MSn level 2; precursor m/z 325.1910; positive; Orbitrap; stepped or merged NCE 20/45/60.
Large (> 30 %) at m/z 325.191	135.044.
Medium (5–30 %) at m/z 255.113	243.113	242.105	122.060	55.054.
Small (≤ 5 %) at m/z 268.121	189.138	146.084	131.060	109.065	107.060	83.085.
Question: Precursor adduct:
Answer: [M+H]+
Question: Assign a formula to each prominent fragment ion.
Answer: 255.113 C15H15N2O2+; 242.105 C14H14N2O2+; 135.044 C8H7O2+
Question: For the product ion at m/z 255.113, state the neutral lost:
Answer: C5H10
Question: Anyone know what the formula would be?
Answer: C20H24N2O2
Question: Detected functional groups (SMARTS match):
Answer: amide, methoxy, aniline nitrogen, benzene ring, piperidine
Question: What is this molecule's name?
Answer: 4-methoxy-N-[4-(2-methyl-1-piperidinyl)phenyl]benzamide
Question: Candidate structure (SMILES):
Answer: COc1ccc(C(=O)Nc2ccc(N3CCCCC3C)cc2)cc1
